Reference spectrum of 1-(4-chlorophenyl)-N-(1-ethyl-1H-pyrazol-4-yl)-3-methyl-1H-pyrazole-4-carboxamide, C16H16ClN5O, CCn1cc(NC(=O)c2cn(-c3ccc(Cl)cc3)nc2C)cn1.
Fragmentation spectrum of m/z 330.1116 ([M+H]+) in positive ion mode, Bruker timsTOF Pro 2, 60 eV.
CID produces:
111.0000 / 50.1 "C6H4Cl+"; 122.9999 / 53.8; 128.0595 / 32.7; 138.0113 / 34.6; 150.0109 / 100.0; 155.0613 / 19.5 "C10H7N2+"; 176.0141 / 26.5; 219.0327 / 84.3 "C11H8ClN2O+"
Collision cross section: 189.8
